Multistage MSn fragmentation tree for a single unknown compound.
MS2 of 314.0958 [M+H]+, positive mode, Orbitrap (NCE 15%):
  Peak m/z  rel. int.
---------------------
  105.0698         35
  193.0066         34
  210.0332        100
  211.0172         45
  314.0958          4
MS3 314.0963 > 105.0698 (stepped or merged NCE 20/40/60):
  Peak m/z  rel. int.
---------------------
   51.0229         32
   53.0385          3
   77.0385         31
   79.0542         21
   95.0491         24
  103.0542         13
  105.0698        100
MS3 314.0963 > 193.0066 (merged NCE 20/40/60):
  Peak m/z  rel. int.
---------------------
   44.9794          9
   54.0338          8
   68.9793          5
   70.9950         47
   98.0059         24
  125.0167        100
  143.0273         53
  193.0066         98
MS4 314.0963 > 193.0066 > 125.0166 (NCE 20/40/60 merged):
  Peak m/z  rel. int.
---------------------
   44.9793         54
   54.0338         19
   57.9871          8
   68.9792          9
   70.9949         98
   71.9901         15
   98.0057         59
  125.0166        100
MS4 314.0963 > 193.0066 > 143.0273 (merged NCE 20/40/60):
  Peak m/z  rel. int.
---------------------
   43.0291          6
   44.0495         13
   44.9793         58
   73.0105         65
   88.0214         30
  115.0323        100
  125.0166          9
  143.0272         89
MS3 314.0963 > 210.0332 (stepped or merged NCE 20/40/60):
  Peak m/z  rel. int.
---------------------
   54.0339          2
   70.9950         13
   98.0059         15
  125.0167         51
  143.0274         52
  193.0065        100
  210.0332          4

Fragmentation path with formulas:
C16H16N3O2S+ -(C8H7N3O2S)-> C8H9+
C16H16N3O2S+ -(C8H11N)-> C8H5N2O2S+ -(C3O2)-> C5H5N2S+
C16H16N3O2S+ -(C8H8)-> C8H8N3O2S+
Assigned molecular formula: C16H15N3O2S
SMILES: Cc1csc2ncc(C(=O)NC(C)c3ccccc3)c(=O)n12
